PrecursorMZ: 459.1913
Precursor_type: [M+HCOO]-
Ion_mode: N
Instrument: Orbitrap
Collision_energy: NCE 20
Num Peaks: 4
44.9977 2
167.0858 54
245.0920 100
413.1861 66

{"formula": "C26H26N2O3", "smiles": "O=C(NCC1CCCO1)c1cccc(NC(=O)C(c2ccccc2)c2ccccc2)c1"}
